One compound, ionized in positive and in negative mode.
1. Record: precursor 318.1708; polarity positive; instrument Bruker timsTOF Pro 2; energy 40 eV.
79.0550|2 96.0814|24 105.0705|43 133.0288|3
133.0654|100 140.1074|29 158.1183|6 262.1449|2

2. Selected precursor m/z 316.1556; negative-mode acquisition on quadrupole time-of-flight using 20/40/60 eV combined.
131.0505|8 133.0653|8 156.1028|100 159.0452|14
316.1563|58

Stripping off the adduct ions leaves 317.1635 from 318.1708 as [M+H]+; 317.1629 from 316.1556 as [M-H]-.
Q: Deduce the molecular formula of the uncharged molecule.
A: C18H23NO4
Q: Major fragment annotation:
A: from the [M+H]+ precursor, 158.1183 C8H16NO2+; 140.1074 C8H14NO+; 133.0654 C9H9O+; 105.0705 C8H9+; 96.0814 C6H10N+
Q: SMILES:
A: O=C(O)CCC1CCCN(C(=O)C2CCOc3ccccc32)C1
